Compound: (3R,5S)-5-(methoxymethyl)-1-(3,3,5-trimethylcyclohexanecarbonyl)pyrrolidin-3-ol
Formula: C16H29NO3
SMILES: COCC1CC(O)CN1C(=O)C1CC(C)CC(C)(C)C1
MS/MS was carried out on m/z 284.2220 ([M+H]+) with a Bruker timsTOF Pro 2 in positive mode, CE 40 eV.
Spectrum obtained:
s [> 30 %]: [83.087 [C6H11+]; 100.077 [C5H10NO+]; 132.103 [C6H14NO2+]; 252.197 [C15H26NO2+]]
m [5–30 %]: [69.071 [C5H9+]; 80.051 [C5H6N+]; 82.066 [C5H8N+]; 114.092 [C6H12NO+]; 125.133 [C9H17+]]
w [≤ 5 %]: [130.086 [C6H12NO2+]]
